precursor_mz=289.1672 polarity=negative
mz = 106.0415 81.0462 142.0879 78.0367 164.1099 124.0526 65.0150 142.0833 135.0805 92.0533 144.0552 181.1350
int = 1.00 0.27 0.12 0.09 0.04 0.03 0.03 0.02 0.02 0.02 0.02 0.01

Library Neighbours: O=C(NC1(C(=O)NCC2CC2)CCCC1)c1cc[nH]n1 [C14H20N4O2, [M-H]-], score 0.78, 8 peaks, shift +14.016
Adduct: [M-H]-
Neutral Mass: 290.1743
Candidate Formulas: C15H22N4O2 (+0.7 ppm), C10H23ClN8 (+3.6 ppm), C14H27ClN2O2 (-5.6 ppm), C8H19FN10O (+6.0 ppm); 13 CHNOPSFCl formulas within 10 ppm
Formula: C15H22N4O2
Fragments: 164.1099 C10H14NO-; 106.0415 C5H4N3-; 81.0462 C4H5N2-; 78.0367 C5H4N-
Smiles: C=CCNC(=O)C1(NC(=O)c2cc(C)n[nH]2)CCCCC1
Instrument: Bruker timsTOF Pro 2
Collision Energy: 60 eV
Ccs: 175.1
